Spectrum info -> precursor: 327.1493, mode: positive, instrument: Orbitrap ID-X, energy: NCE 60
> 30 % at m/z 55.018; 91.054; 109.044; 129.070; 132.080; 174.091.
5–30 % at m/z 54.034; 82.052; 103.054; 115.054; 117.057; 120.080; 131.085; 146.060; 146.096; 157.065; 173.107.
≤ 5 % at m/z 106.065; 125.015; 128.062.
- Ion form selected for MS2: [M+H]+
- What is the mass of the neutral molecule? 326.1431
- Formula, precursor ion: C19H20FN2O2+
- Give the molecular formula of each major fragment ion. 174.091 C11H12NO+; 109.044 C7H6F+; 91.054 C7H7+
- What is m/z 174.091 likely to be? C11H12NO+
- Identify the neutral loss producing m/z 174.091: C8H8FNO
- Characteristic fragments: 109.044 = fluorobenzyl, 91.054 = benzyl/tropylium
- What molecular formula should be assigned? C19H19FN2O2
- how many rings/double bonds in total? 11
- Can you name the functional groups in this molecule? amide, lactam, benzene ring, aryl fluoride
- Annotation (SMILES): C1(NC(=O)Cc2cccc(F)c2)CCC(=O)NC1c1ccccc1
